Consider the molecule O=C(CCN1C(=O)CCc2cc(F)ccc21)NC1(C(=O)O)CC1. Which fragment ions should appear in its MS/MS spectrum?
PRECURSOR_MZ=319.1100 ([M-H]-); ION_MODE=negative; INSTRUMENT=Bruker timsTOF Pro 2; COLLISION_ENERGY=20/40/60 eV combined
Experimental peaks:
large	154.051 [C7H8NO3-]	164.052 [C9H7FNO-]
medium	162.036 [C9H5FNO-]	134.040 [C8H5FN-]	142.030 [C9H4NO-]	319.111 [C16H16FN2O4-]	81.022 [C4H3NO-]
small	110.061 [C6H8NO-]
